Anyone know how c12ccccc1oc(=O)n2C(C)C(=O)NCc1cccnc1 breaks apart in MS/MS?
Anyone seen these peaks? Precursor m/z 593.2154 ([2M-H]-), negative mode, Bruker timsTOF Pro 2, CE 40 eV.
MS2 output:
[[296.1046,100] [162.0561,23] [134.0609,11] [161.0733,2]]
Collision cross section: 235.8
